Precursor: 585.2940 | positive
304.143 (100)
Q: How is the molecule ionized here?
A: [2M+Na]+
Q: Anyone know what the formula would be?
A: C17H19N3O
Q: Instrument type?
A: Bruker timsTOF Pro 2
Q: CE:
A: 20 eV
Q: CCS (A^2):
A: 271.4
